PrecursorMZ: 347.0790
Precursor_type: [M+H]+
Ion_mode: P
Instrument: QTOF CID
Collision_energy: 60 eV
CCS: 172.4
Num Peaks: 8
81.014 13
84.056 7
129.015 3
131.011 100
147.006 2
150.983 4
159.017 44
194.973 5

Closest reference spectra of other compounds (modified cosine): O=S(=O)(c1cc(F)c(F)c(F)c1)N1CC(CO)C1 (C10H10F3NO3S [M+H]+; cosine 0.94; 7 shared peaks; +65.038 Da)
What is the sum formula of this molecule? C13H13F3N4O2S
Determine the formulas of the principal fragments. 194.973 C6H2F3O2S+; 131.011 C6H2F3+; 84.056 C3H6N3+
Tentative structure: C1(c2nncn2C)CCCN1S(=O)(=O)c1cc(F)c(F)c(F)c1
State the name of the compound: 4-methyl-3-[1-(3,4,5-trifluorobenzenesulfonyl)pyrrolidin-2-yl]-4H-1,2,4-triazole
